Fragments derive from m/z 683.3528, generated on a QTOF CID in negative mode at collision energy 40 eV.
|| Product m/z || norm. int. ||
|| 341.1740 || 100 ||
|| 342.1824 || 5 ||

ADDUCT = [2M-H]-
FORMULA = C17H22N6O2
PRECURSOR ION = C34H43N12O4-
FRAGMENTS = 341.1740 C17H21N6O2-
